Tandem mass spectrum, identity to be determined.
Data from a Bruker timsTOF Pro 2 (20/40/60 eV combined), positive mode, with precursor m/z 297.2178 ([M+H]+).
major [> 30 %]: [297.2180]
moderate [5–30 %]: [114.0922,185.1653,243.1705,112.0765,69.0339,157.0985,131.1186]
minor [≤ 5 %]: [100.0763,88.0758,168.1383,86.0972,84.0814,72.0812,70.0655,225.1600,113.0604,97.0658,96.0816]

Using [M+H]+, the arithmetic 297.2178 - 1.0073 gives 296.2105 Da for M.
Only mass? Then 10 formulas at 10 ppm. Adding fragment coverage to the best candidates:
C9H28N8OS -0.5 ppm, 66%
C16H28N2O3 +1.8 ppm, 100%
C10H29N6O2P +5.3 ppm, 74%
C14H25FN6 -6.6 ppm, 39%
C9H25FN8O2 +7.0 ppm, 74%
best_formula=C16H28N2O3 ppm_error=+1.8 rdbe=4
Interpreting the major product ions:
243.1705 C12H23N2O3+, loss of C4H6
185.1653 C10H21N2O+, loss of C6H8O2
114.0922 C6H12NO+, loss of C10H17NO2
112.0765 C6H10NO+, loss of C10H19NO2
69.0339 C4H5O+, loss of C12H24N2O2
It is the C16H28N2O3 compound drawn as CC1OCCC1C(=O)N(CC1CC1)CC1CN(C)CCO1.
